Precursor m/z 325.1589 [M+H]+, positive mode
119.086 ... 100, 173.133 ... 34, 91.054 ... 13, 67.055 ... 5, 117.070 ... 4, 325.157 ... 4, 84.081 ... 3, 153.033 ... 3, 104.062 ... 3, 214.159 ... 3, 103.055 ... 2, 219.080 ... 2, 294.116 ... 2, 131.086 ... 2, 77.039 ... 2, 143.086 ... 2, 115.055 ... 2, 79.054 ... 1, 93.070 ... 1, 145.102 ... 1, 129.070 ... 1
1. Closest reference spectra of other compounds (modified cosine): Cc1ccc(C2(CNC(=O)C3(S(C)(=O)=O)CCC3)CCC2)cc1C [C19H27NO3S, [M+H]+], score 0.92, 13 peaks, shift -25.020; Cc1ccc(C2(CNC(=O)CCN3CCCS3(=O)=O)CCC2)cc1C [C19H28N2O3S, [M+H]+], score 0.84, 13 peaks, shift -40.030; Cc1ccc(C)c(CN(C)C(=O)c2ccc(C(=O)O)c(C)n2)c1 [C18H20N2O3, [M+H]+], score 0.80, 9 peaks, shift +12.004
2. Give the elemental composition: C16H24N2O3S
3. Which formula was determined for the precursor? C16H25N2O3S+
4. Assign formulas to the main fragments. 173.133 C13H17+; 119.086 C9H11+; 91.054 C7H7+
5. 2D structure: CNS(=O)(=O)CC(=O)NCC1(c2ccc(C)c(C)c2)CCC1
6. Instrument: Bruker timsTOF Pro 2
7. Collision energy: stepped 20/40/60 eV
8. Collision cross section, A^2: 176.9
